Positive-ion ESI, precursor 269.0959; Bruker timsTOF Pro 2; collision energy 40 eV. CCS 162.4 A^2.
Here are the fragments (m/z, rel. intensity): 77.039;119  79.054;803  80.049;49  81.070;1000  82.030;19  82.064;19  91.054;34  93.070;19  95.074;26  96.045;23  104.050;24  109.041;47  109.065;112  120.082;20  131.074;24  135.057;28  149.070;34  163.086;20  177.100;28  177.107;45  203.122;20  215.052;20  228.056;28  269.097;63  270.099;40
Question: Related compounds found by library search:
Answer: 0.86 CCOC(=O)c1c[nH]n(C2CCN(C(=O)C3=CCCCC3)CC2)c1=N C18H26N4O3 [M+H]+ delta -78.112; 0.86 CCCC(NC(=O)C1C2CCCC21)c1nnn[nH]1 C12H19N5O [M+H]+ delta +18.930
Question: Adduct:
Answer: [M+H]+
Question: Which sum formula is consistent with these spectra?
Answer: C12H16N2O3S
Question: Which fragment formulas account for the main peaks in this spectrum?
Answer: 149.070 C8H9N2O+; 109.041 C5H5N2O+; 81.070 C6H9+; 79.054 C6H7+
Question: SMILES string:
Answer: O=S1(=O)CCC(c2noc(C3CC3C3CC3)n2)C1
Question: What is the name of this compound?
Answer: 3-(5-{[1,1'-bi(cyclopropane)]-2-yl}-1,2,4-oxadiazol-3-yl)-1lambda6-thiolane-1,1-dione
